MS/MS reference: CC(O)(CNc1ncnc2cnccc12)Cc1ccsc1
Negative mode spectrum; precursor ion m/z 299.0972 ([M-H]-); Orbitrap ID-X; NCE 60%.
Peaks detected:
mz: [159.067, 132.056, 145.051, 201.077, 143.036, 148.051, 158.059, 103.030, 183.067, 174.066, 186.054, 131.048, 173.082, 130.040, 185.046, 157.051]
ab: [999, 811, 499, 458, 246, 172, 131, 101, 75, 72, 67, 62, 54, 54, 38, 31]
